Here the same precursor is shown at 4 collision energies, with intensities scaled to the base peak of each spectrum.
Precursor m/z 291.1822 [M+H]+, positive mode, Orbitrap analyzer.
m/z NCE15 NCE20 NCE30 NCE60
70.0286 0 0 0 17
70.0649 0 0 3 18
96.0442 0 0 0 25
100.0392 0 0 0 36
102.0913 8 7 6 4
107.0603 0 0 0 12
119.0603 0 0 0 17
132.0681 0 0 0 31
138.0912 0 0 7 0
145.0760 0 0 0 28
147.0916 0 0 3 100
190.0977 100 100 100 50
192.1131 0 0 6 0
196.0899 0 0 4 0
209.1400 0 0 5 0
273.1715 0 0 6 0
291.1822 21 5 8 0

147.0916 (C9H11N2+) becomes the base peak at high energy, while 190.0977 (C10H12N3O+) holds that role at low energy.
1. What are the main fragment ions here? 190.0977 C10H12N3O+, 147.0916 C9H11N2+, 145.0760 C9H9N2+, 132.0681 C8H8N2+, 119.0603 C7H7N2+, 107.0603 C6H7N2+, 100.0392 C4H6NO2+, 96.0442 C5H6NO+
2. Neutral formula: C15H22N4O2
3. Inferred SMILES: COC1CCN(C(=O)NC2CCN(c3ccccn3)C2)C1
4. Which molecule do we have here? (3S)-3-methoxy-N-[1-(pyridin-2-yl)pyrrolidin-3-yl]pyrrolidine-1-carboxamide
